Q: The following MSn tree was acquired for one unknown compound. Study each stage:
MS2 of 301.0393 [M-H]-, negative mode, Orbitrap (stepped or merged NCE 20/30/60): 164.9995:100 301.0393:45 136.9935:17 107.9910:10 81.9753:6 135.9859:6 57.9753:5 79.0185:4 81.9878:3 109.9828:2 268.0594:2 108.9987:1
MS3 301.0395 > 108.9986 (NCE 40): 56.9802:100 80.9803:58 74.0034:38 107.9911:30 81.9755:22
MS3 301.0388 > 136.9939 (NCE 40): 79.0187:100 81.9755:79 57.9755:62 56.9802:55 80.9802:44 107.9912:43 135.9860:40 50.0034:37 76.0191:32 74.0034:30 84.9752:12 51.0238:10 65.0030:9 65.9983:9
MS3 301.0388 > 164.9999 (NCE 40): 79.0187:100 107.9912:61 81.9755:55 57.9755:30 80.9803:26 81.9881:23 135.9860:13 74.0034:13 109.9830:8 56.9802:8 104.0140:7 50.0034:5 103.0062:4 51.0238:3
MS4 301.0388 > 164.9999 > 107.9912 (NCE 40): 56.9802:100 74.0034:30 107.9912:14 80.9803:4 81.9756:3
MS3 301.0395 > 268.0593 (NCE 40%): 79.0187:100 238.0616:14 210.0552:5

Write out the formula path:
C13H9N4O3S- -(C7H6NO2)-> C6H3N3OS-
C13H9N4O3S- -(HS)-> C13H8N4O3-
- Which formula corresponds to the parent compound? C13H10N4O3S
- Tentative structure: O=[N+]([O-])c1ccc(CSc2n[nH]c(-c3ccco3)n2)cc1
